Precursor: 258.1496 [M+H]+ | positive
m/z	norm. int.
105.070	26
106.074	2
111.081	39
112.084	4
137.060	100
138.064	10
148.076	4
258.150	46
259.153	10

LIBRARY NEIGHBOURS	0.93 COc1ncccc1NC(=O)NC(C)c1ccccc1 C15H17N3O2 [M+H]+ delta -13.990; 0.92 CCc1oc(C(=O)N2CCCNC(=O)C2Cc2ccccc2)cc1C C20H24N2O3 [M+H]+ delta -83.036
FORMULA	C16H19NO2
GROUPS	amide; benzene ring; furan
SMILES	Cc1oc(C)c(C(=O)NCCc2ccccc2)c1C
INSTRUMENT	Bruker timsTOF Pro 2
COLLISION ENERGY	20 eV
CCS	159.0
